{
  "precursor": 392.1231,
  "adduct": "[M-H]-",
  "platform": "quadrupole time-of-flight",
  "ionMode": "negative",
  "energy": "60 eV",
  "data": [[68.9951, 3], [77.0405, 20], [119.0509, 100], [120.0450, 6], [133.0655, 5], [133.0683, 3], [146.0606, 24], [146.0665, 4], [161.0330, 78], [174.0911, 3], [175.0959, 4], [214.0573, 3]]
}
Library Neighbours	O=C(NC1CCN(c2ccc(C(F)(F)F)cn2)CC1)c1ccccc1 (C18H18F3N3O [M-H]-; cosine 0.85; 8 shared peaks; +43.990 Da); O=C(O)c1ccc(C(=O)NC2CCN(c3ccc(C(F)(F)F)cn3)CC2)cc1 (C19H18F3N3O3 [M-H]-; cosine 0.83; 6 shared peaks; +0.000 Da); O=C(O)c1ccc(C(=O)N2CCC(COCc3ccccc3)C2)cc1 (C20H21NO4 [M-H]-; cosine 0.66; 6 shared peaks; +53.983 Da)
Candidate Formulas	C19H18F3N3O3 (+0.9 ppm), C17H20F5N3S (+1.4 ppm), C13H29ClNO8P (-4.0 ppm), C9H22F3N9OS2 (-9.4 ppm); 139 CHNOPSFCl formulas within 10 ppm
Formula	C19H18F3N3O3
Fragments	174.0911 C11H12NO-, 161.0330 C6H4F3N2-, 146.0606 C9H8NO-, 120.0450 C7H6NO-
Groups	carboxylic acid; amide; benzene ring; pyridine; piperidine; trifluoromethyl
Smiles	O=C(O)c1cccc(C(=O)NC2CCN(c3ccc(C(F)(F)F)cn3)CC2)c1
